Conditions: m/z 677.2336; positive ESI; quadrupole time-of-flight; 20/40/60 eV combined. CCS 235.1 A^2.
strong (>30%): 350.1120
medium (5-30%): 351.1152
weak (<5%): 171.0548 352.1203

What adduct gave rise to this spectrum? [2M+Na]+. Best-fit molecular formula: C17H17N3O4. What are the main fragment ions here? 350.1120 C17H17N3NaO4+. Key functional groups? ester, amide, methoxy, benzene ring, pyridine. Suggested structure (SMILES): COC(=O)c1cccc(C(=O)NCCC(=O)Nc2ccccn2)c1. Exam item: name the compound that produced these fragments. methyl 3-({2-[(pyridin-2-yl)carbamoyl]ethyl}carbamoyl)benzoate.
